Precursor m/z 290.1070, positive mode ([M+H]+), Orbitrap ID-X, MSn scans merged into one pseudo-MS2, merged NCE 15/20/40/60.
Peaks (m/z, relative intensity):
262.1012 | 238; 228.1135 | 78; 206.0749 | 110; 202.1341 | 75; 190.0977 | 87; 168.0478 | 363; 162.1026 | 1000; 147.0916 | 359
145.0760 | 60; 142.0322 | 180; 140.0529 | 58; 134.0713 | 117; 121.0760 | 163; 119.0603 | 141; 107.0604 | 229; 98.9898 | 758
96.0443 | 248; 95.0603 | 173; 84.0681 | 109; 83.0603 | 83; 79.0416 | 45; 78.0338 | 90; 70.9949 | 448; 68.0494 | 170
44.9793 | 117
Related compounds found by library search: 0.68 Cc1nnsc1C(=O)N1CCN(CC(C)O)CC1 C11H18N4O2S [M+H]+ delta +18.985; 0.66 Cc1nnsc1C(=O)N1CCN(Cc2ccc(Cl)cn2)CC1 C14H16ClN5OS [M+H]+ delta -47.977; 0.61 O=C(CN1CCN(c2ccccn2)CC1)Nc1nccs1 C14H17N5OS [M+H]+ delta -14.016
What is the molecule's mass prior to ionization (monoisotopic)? 289.0997
Formula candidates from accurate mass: C13H15N5OS (0.0 ppm), C13H21ClNO2P (-0.4 ppm), C9H18ClF2N3O3 (-2.6 ppm); 18 CHNOPSFCl formulas within 5 ppm
MolecularFormula: C13H15N5OS
The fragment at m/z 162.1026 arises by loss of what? C4H4N2OS
RDBE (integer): 9
What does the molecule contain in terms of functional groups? amide, pyridine, piperazine
Compound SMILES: Cc1nnsc1C(=O)N1CCN(c2ccccn2)CC1
